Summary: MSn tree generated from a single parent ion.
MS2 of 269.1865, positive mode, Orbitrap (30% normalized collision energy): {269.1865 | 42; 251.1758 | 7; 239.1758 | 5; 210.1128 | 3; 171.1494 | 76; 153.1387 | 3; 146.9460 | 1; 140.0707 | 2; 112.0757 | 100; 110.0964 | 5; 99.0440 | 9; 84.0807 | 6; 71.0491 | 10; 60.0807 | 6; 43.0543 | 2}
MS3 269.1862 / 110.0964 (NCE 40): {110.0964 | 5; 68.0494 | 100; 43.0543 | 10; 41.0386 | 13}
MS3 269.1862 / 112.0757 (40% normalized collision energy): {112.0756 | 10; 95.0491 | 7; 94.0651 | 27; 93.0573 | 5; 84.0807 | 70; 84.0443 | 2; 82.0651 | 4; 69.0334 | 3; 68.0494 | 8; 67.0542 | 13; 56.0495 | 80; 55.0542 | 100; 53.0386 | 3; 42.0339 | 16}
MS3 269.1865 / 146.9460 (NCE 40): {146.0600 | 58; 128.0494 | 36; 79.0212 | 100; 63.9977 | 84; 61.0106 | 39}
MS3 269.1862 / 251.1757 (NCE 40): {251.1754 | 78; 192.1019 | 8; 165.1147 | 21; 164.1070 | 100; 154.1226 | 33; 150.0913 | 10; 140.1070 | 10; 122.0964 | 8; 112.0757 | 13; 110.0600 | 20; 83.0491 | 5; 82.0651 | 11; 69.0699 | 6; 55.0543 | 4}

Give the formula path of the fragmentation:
C14H25N2O3+, minus C7H13NO3 gives C7H12N+
C14H25N2O3+, minus C8H15NO2 gives C6H10NO+
C14H25N2O3+, minus H2O gives C14H23N2O2+
Which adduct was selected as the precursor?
[M+H]+
Which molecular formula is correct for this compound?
C14H24N2O3
What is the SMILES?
CCCNC(=O)C1CCN(C(=O)C2CCOC2)CC1
